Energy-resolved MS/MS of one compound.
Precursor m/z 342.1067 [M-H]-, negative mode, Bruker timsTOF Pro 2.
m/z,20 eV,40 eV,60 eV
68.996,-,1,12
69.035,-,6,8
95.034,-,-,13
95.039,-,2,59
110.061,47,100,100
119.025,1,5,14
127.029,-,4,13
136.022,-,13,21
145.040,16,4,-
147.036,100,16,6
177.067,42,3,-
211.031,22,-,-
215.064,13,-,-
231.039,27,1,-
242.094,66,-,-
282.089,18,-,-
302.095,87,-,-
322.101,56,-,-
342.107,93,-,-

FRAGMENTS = 322.101 C15H14F2N3O3-, 302.095 C15H13FN3O3-, 282.089 C15H12N3O3-, 231.039 C9H6F3N2O2-, 215.064 C9H9F2N2O2-, 145.040 C8H5N2O-, 119.025 C6H3N2O-, 110.061 C6H8NO-
FORMULA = C15H16F3N3O3
SMILES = CCc1nc(C)c(C(=O)NCc2cccnc2OCC(F)(F)F)o1
